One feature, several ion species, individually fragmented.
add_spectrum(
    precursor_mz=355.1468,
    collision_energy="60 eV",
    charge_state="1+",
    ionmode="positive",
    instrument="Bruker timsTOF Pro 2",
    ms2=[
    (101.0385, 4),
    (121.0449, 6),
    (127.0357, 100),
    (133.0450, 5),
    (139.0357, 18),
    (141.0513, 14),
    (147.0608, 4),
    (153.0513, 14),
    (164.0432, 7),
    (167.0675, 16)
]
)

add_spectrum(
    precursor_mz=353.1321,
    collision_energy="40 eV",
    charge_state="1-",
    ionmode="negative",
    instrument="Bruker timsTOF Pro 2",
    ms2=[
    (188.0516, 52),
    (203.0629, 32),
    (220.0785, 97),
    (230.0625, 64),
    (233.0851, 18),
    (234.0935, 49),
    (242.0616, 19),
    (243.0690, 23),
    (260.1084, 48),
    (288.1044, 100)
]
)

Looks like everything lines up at 354.1395 from 355.1468 as [M+H]+, 354.1394 from 353.1321 as [M-H]- neutral.
{"formula": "C17H20F2N2O4", "fragments": "from the [M-H]- precursor, 288.1044 C16H15FNO3-; 260.1084 C15H15FNO2-; 234.0935 C13H13FNO2-; 230.0625 C13H9FNO2-; 188.0516 C11H7FNO-", "smiles": "NC(=O)C1(O)CCN(C(=O)C2(c3ccc(F)cc3F)CCOCC2)C1"}
